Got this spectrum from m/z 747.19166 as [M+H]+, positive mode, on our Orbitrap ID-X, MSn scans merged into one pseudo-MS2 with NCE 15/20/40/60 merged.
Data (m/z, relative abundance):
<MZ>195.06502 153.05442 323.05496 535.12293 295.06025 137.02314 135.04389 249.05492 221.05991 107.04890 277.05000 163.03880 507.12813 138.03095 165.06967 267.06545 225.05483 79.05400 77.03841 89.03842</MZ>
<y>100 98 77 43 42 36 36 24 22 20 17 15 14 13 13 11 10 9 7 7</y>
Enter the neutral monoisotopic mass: 746.1847. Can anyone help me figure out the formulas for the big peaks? 323.05496 C18H11O6+; 195.06502 C10H11O4+; 153.05442 C8H9O3+. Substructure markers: 163.03880 = caffeoyl acylium, 107.04890 = hydroxybenzyl. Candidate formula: C38H34O16. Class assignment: 2-arylbenzofuran flavonoids. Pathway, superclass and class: Shikimates and Phenylpropanoids; Lignans. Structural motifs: ester, phenol, methoxy, benzene ring. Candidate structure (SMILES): COC(=O)C(Cc1ccc(O)c(O)c1)OC(=O)C=Cc1ccc(O)c2c1C(C(=O)OC(Cc1ccc(O)c(O)c1)C(=O)OC)C(c1ccc(O)c(O)c1)O2. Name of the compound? Dimethyl lithospermate B.
